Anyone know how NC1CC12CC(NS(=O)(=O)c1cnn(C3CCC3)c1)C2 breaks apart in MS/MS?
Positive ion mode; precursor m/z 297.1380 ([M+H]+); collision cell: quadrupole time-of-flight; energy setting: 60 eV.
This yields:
66.0341: 16
68.0496: 15
77.0385: 100
79.0543: 19
80.0494: 88
81.0449: 9
81.0575: 55
93.0452: 35
93.0570: 8
94.0649: 26
119.0606: 9
121.0400: 62
CCS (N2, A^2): 174.3
